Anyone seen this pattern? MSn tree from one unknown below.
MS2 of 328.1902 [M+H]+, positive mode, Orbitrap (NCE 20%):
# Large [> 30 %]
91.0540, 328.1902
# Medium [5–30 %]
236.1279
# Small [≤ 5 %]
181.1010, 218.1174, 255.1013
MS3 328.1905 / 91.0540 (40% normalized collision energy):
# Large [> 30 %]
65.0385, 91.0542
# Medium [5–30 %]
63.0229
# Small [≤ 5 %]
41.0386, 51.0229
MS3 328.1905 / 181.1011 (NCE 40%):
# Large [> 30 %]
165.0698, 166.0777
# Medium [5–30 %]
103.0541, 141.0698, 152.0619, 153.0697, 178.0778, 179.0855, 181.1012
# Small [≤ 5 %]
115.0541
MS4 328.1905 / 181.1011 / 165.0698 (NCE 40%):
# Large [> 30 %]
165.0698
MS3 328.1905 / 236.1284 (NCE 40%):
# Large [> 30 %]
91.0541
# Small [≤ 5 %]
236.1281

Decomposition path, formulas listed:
C20H26NO3+, minus C13H19NO3 gives C7H7+
C20H26NO3+, minus C7H8 gives C13H18NO3+
FORMULA: C20H25NO3
SMILES: OCC1CN(Cc2ccccc2)CC(COCc2ccccc2)O1
